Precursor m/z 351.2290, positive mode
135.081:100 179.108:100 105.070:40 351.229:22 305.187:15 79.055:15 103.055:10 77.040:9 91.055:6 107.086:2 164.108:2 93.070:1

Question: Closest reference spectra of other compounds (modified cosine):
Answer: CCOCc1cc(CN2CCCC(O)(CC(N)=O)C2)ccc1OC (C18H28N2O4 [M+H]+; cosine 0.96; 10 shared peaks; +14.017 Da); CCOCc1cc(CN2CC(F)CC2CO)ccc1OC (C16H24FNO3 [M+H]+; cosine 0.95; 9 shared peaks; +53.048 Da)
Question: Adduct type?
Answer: [M+H]+
Question: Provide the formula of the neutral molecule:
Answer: C19H30N2O4
Question: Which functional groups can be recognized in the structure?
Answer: amide, alcohol, methoxy, tertiary amine, benzene ring, piperidine
Question: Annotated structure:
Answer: CCOCc1cc(CN2CCCC(O)(CC(=O)NC)C2)ccc1OC
Question: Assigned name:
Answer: 2-(1-{[3-(ethoxymethyl)-4-methoxyphenyl]methyl}-3-hydroxypiperidin-3-yl)-N-methylacetamide
Question: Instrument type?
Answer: Bruker timsTOF Pro 2
Question: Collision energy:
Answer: stepped 20/40/60 eV
Question: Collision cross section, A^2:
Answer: 188.8
